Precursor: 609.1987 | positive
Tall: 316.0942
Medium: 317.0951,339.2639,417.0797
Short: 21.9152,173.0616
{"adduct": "[2M+Na]+", "formula": "C13H16ClN5O", "instrument": "Bruker timsTOF Pro 2", "collision_energy": "60 eV", "ccs": "227.7"}
